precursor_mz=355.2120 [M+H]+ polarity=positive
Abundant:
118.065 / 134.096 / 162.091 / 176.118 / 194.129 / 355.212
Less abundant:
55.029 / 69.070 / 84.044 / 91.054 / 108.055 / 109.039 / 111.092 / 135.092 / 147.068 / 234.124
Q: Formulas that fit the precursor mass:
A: C16H31FO7 (-1.9 ppm), C20H26N4O2 (-2.4 ppm), C14H31ClN4O4 (+3.8 ppm); 19 CHNOPSFCl formulas within 5 ppm
Q: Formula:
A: C20H26N4O2
Q: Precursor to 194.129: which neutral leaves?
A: C10H11NO
Q: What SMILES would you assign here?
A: O=c1cc(C)nc(N2CCCCC2)n1CC(=O)N(C)c1cccc(C)c1
Q: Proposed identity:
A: N-METHYL-2-[4-METHYL-6-OXO-2-(PIPERIDIN-1-YL)-1,6-DIHYDROPYRIMIDIN-1-YL]-N-(3-METHYLPHENYL)ACETAMIDE
Q: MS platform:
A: Orbitrap ID-X, MSn scans merged into one pseudo-MS2
Q: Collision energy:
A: NCE 20/40/45/60 merged
